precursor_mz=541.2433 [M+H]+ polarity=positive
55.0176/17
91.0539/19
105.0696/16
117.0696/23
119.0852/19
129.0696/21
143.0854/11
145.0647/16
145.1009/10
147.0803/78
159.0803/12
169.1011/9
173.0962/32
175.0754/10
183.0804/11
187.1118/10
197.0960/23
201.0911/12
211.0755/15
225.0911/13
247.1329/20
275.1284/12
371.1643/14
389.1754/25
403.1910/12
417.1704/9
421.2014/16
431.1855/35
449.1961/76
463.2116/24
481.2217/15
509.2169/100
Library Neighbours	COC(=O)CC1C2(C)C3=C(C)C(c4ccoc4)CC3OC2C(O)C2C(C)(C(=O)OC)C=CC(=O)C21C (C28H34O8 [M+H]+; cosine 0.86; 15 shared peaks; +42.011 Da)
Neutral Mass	540.2359
Formula	C30H36O9
Precursor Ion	C30H37O9+
Fragments	509.2169 C29H33O8+; 463.2116 C28H31O6+; 449.1961 C27H29O6+; 431.1855 C27H27O5+; 389.1754 C25H25O4+; 173.0962 C12H13O+; 147.0803 C10H11O+; 117.0696 C9H9+
Np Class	Terpenoids; Triterpenoids; Limonoids
Smiles	COC(=O)CC1C2(C)C3=C(C)C(c4ccoc4)CC3OC2C(OC(C)=O)C2C(C)(C(=O)OC)C=CC(=O)C21C
Name	Nimbin
Instrument	Orbitrap ID-X
Collision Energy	NCE 15/20/60 merged
